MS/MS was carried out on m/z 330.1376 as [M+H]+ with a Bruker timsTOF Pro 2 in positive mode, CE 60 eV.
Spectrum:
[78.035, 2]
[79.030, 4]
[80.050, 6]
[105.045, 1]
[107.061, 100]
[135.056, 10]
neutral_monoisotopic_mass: 329.1295
Elemental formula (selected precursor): C18H21ClN3O+
Fragmentation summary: 135.056 C7H7N2O+, 107.061 C6H7N2+, 80.050 C5H6N+
Any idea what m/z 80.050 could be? C5H6N+
For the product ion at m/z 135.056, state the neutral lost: C11H14ClN
Formula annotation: C18H20ClN3O
double_bond_equivalents: 10
Functional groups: amide; benzene ring; piperidine; pyrimidine; aryl chloride
Proposed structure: O=C(CCc1ncccn1)N1CCC(c2ccc(Cl)cc2)CC1
